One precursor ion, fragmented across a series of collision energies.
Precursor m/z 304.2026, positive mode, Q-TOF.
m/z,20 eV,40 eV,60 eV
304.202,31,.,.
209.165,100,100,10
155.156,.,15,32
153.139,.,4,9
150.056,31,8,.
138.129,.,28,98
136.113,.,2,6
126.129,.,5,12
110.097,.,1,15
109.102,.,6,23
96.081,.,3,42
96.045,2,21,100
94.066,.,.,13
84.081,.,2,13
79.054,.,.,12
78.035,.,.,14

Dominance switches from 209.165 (C12H21N2O+) to 96.045 (C5H6NO+) across the collision energy range.
adduct	[M+H]+
formula	C17H25N3O2
smiles	C1CC2(CCN1)CC(C)N(C(=O)CCn1ccccc1=O)C2
